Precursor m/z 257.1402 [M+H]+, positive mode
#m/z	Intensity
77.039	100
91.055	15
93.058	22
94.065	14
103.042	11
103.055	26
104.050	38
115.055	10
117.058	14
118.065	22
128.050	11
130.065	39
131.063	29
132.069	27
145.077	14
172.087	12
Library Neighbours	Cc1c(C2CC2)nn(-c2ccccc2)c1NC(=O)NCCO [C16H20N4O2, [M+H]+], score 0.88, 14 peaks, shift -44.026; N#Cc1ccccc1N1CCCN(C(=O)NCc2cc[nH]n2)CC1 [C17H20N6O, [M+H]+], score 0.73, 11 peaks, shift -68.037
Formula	C14H16N4O
Fragments	172.087 C10H10N3+; 104.050 C7H6N+; 103.042 C7H5N+; 77.039 C6H5+
Diagnostic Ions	77.039 = phenyl
Smiles	Cc1c(C2CC2)nn(-c2ccccc2)c1NC(N)=O
Name	(3-cyclopropyl-4-methyl-1-phenyl-1H-pyrazol-5-yl)urea
Instrument	Bruker timsTOF Pro 2
Collision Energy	60 eV
Ccs	160.6
